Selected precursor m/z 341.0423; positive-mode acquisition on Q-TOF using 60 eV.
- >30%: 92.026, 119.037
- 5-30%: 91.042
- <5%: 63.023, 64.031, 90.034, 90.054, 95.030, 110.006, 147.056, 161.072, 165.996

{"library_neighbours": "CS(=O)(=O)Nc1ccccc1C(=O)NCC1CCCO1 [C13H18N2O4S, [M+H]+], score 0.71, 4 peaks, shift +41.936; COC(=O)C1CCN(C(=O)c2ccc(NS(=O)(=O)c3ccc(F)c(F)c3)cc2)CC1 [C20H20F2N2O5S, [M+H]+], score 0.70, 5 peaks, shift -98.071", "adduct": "[M+H]+", "neutral_mass": "340.0341", "candidate_formulas": "C14H5FN6O4 (-1.8 ppm), C22H9FOS (-2.3 ppm), C16H17ClO2S2 (-2.4 ppm), C11H11F3N2O5S (+2.8 ppm), C9H15ClF2O9 (-6.6 ppm); 139 CHNOPSFCl formulas within 10 ppm", "formula": "C11H11F3N2O5S", "precursor_ion": "C11H12F3N2O5S+", "name": "methyl 2-{[2-(trifluoromethanesulfonamido)phenyl]formamido}acetate", "smiles": "COC(=O)CNC(=O)c1ccccc1NS(=O)(=O)C(F)(F)F"}
